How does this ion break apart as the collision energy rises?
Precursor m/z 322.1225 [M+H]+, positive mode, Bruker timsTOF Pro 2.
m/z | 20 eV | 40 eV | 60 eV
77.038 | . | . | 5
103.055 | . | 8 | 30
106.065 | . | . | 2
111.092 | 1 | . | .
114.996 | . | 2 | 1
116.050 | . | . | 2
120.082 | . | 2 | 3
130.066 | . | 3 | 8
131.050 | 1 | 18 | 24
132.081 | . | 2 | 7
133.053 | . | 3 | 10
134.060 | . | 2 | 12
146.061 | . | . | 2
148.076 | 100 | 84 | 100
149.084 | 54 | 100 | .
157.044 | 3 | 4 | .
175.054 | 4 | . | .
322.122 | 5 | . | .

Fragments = 149.084 C9H11NO+, 148.076 C9H10NO+, 134.060 C8H8NO+, 131.050 C9H7O+, 103.055 C8H7+
Formula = C15H19N3O3S
Smiles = CC(C)n1cnc(S(=O)(=O)N2CCCc3cccc(O)c32)c1
